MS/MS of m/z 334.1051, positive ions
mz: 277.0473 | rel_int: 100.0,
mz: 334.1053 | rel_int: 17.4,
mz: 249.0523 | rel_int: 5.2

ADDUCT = [M+H]+
CANDIDATE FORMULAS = C11H22F2NO4PS (+0.9 ppm), C16H19N3OS2 (+2.6 ppm), C15H24ClNOS2 (-2.9 ppm), C11H19F4N3S2 (+6.5 ppm), C20H15NO4 (-6.9 ppm); 72 CHNOPSFCl formulas within 10 ppm
FORMULA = C16H19N3OS2
SMILES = CC(Sc1ncnc2sc3c(c12)CCCC3)C(=O)NC1CC1
INSTRUMENT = Bruker timsTOF Pro 2
COLLISION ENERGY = 20 eV
CCS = 178.2
